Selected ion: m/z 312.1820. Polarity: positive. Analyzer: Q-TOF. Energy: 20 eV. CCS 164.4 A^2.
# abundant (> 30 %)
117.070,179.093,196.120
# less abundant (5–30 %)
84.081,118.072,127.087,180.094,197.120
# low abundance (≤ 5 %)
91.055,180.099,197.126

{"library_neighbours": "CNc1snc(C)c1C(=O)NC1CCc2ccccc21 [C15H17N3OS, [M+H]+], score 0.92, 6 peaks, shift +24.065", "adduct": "[M+H]+", "candidate_formulas": "C17H21N5O (+0.4 ppm), C16H25NO5 (+4.7 ppm), C10H26N5O4P (+8.0 ppm), C17H26FNOS (+9.0 ppm), C13H27ClFN3O2 (-9.2 ppm); 20 CHNOPSFCl formulas within 10 ppm", "formula": "C17H21N5O", "precursor_ion": "C17H22N5O+", "diagnostic_ions": "84.081 = tetrahydropyridinium (piperidine type)", "smiles": "O=C(NC1CCc2ccccc21)N1CCC(n2cncn2)CC1"}
